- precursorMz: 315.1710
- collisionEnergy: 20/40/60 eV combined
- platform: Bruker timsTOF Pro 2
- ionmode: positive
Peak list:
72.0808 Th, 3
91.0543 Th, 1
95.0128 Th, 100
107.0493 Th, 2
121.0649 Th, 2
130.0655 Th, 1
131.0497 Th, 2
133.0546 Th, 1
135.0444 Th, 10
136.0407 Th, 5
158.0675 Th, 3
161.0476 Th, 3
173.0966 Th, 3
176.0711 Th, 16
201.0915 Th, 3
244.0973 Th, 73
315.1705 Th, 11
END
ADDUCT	[M+H]+
CANDIDATE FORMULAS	C18H22N2O3 (+2.2 ppm), C8H20F2N8O3 (+3.4 ppm), C11H27N2O6P (+9.7 ppm); 36 CHNOPSFCl formulas within 10 ppm
FORMULA	C18H22N2O3
FRAGMENTS	244.0973 C14H14NO3+; 176.0711 C10H10NO2+; 95.0128 C5H3O2+
NEUTRAL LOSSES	C4H9N (pyrrolidine) to 244.0973
SMILES	COc1ccccc1C(CNC(=O)c1ccco1)N1CCCC1
NAME	N-[2-(2-methoxyphenyl)-2-(pyrrolidin-1-yl)ethyl]furan-2-carboxamide
